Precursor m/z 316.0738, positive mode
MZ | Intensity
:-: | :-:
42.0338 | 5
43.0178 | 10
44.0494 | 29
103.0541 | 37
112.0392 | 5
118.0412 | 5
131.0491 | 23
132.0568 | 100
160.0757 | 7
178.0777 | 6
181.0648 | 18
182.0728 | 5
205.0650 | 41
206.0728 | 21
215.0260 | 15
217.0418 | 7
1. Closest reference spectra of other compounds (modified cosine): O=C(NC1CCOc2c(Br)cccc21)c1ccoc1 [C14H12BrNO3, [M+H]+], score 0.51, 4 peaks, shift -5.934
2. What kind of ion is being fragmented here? [M+H]+
3. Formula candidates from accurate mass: C17H14ClNO3 (+1.0 ppm), C10H14ClN7OS (-1.2 ppm), C8H15F5NO4P (+2.0 ppm); 32 CHNOPSFCl formulas within 5 ppm
4. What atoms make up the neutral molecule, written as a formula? C17H14ClNO3
5. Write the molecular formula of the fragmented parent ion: C17H15ClNO3+
6. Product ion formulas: 205.0650 C15H9O+; 181.0648 C13H9O+; 131.0491 C9H7O+; 103.0541 C8H7+; 44.0494 C2H6N+
7. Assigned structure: c1cc(Oc2ccccc2C2=C(O)CN(C)C2=O)ccc1Cl
8. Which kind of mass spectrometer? Orbitrap ID-X
9. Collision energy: 60% (normalized)
